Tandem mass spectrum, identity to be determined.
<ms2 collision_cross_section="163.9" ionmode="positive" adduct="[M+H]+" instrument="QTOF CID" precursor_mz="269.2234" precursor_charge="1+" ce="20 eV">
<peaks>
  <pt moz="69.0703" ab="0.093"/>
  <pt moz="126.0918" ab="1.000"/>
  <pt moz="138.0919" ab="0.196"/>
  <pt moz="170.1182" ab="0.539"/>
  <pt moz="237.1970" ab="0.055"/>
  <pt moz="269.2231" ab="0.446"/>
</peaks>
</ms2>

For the [M+H]+ case the neutral comes to 269.2234 - 1.0073 = 268.2161 Da.
Got 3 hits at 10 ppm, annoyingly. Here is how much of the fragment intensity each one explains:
C15H28N2O2 +3.9 ppm, 100%
C10H26F2N6 -9.6 ppm, 0%
C8H25FN8O +9.6 ppm, 0%
Checked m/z 170.1182 again - fits C9H16NO2+ under C15H28N2O2, nothing fits under C10H26F2N6.
Note: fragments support C15H28N2O2 best. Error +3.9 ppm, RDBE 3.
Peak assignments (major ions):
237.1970 C14H25N2O+, loss of methanol (CH4O)
170.1182 C9H16NO2+, loss of C6H13N
138.0919 C8H12NO+, loss of C7H17NO
126.0918 C7H12NO+, loss of C8H17NO
69.0703 C5H9+, loss of C10H20N2O2
Assign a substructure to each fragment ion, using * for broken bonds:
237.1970 *CC1CCCCN(C(=O)N(C)C2CCCC2)C1
170.1182 *C(=O)N1CCCCC(COC)C1
138.0919 *CC1CCCCN(C(*)=O)C1
126.0918 *C(=O)N(C)C1CCCC1
Spectrum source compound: COCC1CCCCN(C(=O)N(C)C2CCCC2)C1, C15H28N2O2.
